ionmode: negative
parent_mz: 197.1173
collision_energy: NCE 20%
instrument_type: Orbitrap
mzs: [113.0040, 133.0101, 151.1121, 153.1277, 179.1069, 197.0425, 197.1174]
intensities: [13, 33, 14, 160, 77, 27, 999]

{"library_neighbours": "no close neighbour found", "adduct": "[M-H]-", "formula": "C11H18O3", "precursor_ion": "C11H17O3-", "smiles": "C1CCCCC1C1(O)CC(C(=O)O)C1"}
